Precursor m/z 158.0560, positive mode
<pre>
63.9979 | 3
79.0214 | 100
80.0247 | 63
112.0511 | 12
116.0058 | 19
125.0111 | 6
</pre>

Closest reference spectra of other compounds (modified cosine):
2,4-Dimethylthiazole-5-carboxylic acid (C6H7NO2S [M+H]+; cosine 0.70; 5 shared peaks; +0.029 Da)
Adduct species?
[M+H]+
Formula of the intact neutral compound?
C5H7N3O3
Annotated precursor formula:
C5H8N3O3+
MS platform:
Orbitrap ID-X
CE:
NCE 20
